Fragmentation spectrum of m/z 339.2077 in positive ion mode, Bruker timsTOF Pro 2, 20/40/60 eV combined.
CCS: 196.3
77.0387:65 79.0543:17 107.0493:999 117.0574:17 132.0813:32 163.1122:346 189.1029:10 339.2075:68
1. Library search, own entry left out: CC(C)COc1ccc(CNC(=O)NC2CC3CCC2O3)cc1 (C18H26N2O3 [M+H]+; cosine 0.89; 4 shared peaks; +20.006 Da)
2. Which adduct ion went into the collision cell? [M+H]+
3. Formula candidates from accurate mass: C15H32Cl2N4 (+0.1 ppm), C13H28ClFN6O (+2.1 ppm), C21H26N2O2 (+2.9 ppm), C18H30N2O2S (-7.0 ppm); 29 CHNOPSFCl formulas within 10 ppm
4. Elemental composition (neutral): C21H26N2O2
5. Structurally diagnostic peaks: 107.0493 = hydroxybenzyl; 77.0387 = phenyl
6. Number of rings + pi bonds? 10
7. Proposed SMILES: CC(C)COc1ccc(CNC(=O)C2CCCc3cccnc32)cc1
